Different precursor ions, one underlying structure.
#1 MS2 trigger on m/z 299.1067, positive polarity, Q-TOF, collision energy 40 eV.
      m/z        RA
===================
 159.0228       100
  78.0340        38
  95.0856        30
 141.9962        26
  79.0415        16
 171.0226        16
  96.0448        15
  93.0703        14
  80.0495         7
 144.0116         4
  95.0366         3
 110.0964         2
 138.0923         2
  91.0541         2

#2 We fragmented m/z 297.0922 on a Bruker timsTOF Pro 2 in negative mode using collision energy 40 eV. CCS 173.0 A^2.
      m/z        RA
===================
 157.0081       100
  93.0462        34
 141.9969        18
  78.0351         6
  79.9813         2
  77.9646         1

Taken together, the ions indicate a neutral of 298.0994 from 299.1067 as [M+H]+, 298.0995 from 297.0922 as [M-H]-.
FORMULA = C13H18N2O4S
FRAGMENTS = from the [M-H]- precursor, 157.0081 C5H5N2O2S-, 141.9969 C5H4NO2S-, 78.0351 C5H4N-
SMILES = O=C(O)C1CCC(CNS(=O)(=O)c2cccnc2)CC1
